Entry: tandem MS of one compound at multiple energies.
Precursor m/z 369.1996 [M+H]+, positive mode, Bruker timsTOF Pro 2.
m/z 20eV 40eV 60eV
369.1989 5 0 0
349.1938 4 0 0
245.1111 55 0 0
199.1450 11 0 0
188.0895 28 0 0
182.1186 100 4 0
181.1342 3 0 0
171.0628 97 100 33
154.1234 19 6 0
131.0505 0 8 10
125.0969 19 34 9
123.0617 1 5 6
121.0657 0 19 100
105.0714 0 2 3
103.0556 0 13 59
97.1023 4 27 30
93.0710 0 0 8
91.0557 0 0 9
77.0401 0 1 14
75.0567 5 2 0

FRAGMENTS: 245.1111 C11H15F2N2O2+; 199.1450 C10H19N2O2+; 188.0895 C9H12F2NO+; 171.0628 C9H9F2O+; 154.1234 C9H16NO+; 125.0969 C8H13O+; 97.1023 C7H13+
FORMULA: C19H26F2N2O3
SMILES: CC(NC(=O)CNC(=O)CC1CCCCC1)c1cccc(OC(F)F)c1
NAME: 2-(2-cyclohexylacetamido)-N-{1-[3-(difluoromethoxy)phenyl]ethyl}acetamide
